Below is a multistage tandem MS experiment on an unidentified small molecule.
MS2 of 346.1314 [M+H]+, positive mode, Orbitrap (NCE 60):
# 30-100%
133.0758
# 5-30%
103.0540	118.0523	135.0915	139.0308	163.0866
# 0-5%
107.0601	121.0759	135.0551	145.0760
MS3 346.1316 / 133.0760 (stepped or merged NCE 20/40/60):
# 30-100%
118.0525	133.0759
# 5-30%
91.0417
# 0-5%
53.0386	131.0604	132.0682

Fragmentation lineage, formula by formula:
C18H21ClN3O2+, minus C10H12ClNO2 gives C8H9N2+
Which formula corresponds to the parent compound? C18H20ClN3O2. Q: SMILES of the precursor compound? O=C(CCc1cccc(Cl)c1)NC1(c2ncccn2)CCOCC1. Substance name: 3-(3-chlorophenyl)-N-[4-(pyrimidin-2-yl)oxan-4-yl]propanamide.
